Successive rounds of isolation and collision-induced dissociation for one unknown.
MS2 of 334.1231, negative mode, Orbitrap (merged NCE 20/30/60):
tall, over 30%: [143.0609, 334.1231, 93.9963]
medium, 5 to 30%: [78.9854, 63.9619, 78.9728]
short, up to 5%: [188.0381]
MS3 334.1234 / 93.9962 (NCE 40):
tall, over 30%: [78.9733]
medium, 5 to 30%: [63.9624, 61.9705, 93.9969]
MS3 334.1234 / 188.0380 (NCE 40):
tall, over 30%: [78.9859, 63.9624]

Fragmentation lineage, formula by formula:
C16H20N3O3S-, minus C15H16N2O gives CH4NO2S-
Question: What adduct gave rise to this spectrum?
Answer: [M-H]-
Question: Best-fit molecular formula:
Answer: C16H21N3O3S
Question: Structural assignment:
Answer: CS(=O)(=O)NC1CC(Cn2ccnc2-c2ccccc2)CC1O
